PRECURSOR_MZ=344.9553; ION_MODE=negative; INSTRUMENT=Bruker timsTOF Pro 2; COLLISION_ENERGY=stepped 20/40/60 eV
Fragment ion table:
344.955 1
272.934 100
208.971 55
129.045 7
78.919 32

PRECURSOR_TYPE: [M-H]-
Formula: C11H11BrN2O4S
Suggested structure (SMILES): c1(Br)cc(S(=O)(=O)N(C)CCC(=O)O)ccc1C#N
